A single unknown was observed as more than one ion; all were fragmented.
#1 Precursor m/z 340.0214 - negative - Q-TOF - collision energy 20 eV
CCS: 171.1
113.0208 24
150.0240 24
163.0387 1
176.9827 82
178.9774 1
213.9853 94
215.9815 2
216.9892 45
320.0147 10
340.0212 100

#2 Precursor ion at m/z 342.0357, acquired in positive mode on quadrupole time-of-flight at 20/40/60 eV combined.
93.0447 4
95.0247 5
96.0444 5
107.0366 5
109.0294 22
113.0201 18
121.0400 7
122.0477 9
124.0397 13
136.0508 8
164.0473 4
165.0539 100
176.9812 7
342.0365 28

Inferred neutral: 341.0287 from 340.0214 as [M-H]-, 341.0284 from 342.0357 as [M+H]+
formula: C13H9F2N3O4S
fragments: from the [M+H]+ precursor, 176.9812 C6H3F2O2S+; 136.0508 C6H6N3O+; 122.0477 C6H6N2O+; 121.0400 C6H5N2O+; 113.0201 C6H3F2+
smiles: Cc1occc1-c1nnc(NS(=O)(=O)c2cc(F)ccc2F)o1
